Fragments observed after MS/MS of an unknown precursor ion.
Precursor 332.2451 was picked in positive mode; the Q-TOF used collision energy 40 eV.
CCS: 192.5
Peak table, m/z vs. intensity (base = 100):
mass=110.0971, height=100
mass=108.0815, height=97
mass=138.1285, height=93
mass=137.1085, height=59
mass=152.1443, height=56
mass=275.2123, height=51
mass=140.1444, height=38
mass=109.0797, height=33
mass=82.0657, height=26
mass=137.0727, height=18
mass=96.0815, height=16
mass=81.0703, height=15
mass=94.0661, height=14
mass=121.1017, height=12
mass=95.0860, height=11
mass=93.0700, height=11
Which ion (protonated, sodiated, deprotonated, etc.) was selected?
[M+H]+
What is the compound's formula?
C18H29N5O
SMILES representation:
c1(C2CCNCC2)cn(CC(=O)N2CCCC3CCCCC32)nn1
State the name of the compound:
1-(decahydroquinolin-1-yl)-2-[4-(piperidin-4-yl)-1H-1,2,3-triazol-1-yl]ethan-1-one
